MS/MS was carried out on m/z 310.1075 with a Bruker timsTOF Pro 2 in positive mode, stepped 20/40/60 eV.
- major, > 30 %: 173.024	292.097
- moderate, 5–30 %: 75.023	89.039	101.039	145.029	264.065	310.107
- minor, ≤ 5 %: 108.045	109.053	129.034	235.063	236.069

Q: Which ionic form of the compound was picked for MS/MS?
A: [M+H]+
Q: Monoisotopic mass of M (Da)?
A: 309.1001
Q: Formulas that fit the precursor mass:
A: C8H19ClF3N5S (+0.1 ppm), C18H15NO4 (+0.4 ppm), C12H21Cl2N3O2 (-2.8 ppm); 48 CHNOPSFCl formulas within 10 ppm
Q: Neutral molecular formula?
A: C18H15NO4
Q: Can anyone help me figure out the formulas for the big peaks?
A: 292.097 C18H14NO3+, 264.065 C16H10NO3+, 173.024 C10H5O3+, 101.039 C8H5+, 89.039 C7H5+
Q: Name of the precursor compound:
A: N-(4-ethoxyphenyl)-2-oxo-2H-chromene-3-carboxamide
Q: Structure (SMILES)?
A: CCOc1ccc(NC(=O)c2cc3ccccc3oc2=O)cc1
